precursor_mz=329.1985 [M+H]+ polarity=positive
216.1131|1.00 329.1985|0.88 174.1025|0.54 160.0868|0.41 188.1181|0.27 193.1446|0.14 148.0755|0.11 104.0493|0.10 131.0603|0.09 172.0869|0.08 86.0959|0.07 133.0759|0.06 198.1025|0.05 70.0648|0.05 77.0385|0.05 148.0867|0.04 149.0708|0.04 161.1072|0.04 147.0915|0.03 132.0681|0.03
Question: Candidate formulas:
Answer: C11H24N10S (+1.9 ppm), C9H26FN8O2P (+3.6 ppm), C18H24N4O2 (+4.0 ppm), C14H29FO7 (+4.5 ppm); 13 CHNOPSFCl formulas within 5 ppm
Question: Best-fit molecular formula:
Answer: C18H24N4O2
Question: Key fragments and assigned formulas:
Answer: 216.1131 C12H14N3O+; 193.1446 C10H17N4+; 160.0868 C9H10N3+
Question: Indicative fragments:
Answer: 77.0385 = phenyl
Question: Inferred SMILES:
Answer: O=C(NCCCc1ccccc1)Nc1cnn(C2CCOCC2)c1
Question: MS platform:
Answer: Orbitrap ID-X, MSn scans merged into one pseudo-MS2
Question: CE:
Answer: merged NCE 20/40/45/60
